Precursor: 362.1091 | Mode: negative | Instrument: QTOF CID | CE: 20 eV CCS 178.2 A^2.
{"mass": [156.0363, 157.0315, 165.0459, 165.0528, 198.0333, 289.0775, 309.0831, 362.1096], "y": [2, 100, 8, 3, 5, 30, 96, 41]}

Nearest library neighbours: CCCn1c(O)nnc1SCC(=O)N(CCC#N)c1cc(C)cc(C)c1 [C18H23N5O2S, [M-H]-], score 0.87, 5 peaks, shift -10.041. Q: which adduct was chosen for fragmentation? [M-H]-. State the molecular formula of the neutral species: C16H18FN5O2S. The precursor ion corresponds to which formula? C16H17FN5O2S-. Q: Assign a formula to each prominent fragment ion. 309.0831 C13H14FN4O2S-, 289.0775 C13H13N4O2S-, 165.0459 C11H5N2-. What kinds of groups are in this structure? amide; nitrile; thioether; benzene ring; aryl fluoride. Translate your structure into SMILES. CCCn1c(O)nnc1SCC(=O)N(CCC#N)c1ccccc1F.
